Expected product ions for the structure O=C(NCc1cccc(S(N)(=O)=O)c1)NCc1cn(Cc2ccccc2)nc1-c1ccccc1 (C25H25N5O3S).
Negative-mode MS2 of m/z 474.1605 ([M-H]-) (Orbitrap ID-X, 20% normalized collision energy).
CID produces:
abundant, >30%: 211.018	474.161 | less abundant, 5-30%: 185.038 | low abundance, <5%: 135.970
